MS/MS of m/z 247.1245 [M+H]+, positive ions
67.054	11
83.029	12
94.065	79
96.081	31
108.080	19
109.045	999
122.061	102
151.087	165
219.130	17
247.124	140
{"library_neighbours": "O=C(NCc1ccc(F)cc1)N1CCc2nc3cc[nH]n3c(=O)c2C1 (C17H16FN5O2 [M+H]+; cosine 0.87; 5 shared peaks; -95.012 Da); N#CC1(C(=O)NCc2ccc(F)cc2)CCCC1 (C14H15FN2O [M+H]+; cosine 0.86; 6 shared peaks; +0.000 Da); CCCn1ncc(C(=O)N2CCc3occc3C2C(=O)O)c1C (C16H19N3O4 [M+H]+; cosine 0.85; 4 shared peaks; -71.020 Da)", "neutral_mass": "246.1168", "formula": "C14H15FN2O", "fragments": "151.087 C8H11N2O+; 122.061 C7H8NO+; 109.045 C7H6F+; 96.081 C6H10N+; 94.065 C6H8N+", "diagnostic_ions": "109.045 = fluorobenzyl", "smiles": "N#CC1(C(=O)NCc2ccccc2F)CCCC1", "instrument": "Bruker timsTOF Pro 2", "collision_energy": "20 eV", "ccs": "155.7"}
